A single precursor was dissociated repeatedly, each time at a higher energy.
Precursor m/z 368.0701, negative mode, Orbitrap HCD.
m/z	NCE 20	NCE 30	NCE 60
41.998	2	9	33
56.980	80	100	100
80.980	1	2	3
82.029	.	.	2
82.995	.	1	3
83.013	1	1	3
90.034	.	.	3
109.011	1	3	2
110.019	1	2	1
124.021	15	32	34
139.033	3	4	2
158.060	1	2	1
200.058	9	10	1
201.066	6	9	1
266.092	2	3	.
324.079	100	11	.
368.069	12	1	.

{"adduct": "[M-H]-", "formula": "C18H15N3O4S", "smiles": "c1ccccc1-c1noc(C)c1C(=O)NN=C(C)c1ccc(C(=O)O)s1"}
